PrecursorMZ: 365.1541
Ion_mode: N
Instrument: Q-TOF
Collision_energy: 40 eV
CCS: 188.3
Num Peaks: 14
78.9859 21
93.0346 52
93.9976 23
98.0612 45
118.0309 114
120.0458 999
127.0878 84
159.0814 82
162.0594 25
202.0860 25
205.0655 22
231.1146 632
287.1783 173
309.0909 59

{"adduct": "[M-H]-", "candidate_formulas": "C18H26N2O4S (+0.1 ppm), C18H24ClFN4O (-2.4 ppm), C17H29F2O2PS (+5.4 ppm); 76 CHNOPSFCl formulas within 10 ppm", "formula": "C18H26N2O4S", "fragments": "287.1783 C17H23N2O2-; 231.1146 C13H15N2O2-; 120.0458 C7H6NO-", "groups": "amide, sulfonamide, benzene ring, piperidine", "smiles": "CC1(C)CC(NC(=O)C2CCCN(S(C)(=O)=O)C2)c2ccccc2O1"}
